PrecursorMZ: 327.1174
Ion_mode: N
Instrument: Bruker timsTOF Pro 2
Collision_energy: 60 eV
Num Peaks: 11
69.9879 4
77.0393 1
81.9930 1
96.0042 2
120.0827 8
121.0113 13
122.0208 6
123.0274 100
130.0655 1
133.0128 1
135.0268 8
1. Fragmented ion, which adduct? [M-H]-
2. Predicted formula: C18H20N2O2S
3. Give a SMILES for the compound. CCc1ccccc1NC(=O)CNC(=O)c1cc2c(s1)CCC2
